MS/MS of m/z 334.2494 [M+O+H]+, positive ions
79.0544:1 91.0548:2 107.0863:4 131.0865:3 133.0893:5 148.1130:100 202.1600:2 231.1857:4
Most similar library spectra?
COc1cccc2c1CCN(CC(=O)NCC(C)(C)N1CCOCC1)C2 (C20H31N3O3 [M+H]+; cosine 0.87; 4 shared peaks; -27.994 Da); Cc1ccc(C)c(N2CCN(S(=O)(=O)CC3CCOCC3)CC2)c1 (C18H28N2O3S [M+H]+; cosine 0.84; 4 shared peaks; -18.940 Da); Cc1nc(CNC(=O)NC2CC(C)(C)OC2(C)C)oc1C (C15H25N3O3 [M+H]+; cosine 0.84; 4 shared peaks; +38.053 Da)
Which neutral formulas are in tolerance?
C19H31N3O (+1.6 ppm), C17H36NO2P (-3.6 ppm), C12H28FN9 (+6.4 ppm); 6 CHNOPSFCl formulas within 10 ppm
What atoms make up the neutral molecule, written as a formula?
C19H31N3O
Parent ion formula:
C19H32N3O2+
Compound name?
1-[(1S,2R)-2-({[2-methyl-6-(propan-2-yl)pyridin-3-yl]methyl}amino)cyclopentyl]pyrrolidin-3-ol
Write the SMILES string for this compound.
C(C)(C)c1ccc(CNC2CCCC2N2CCC(O)C2)c(C)n1
Instrument:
Bruker timsTOF Pro 2
Energy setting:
40 eV
CCS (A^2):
179.6
